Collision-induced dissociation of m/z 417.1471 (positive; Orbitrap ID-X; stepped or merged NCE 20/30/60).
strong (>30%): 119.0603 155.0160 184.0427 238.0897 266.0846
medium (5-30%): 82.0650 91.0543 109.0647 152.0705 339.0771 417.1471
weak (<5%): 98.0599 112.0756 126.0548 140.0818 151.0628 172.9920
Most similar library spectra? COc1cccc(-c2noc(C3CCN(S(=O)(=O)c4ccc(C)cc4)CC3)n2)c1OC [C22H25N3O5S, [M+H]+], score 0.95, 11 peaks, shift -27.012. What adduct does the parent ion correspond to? [M+H]+. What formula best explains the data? C21H24N2O5S. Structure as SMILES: Cc1ccc(S(=O)(=O)N2CCC(C(=O)Nc3ccc4c(c3)OCCO4)CC2)cc1.
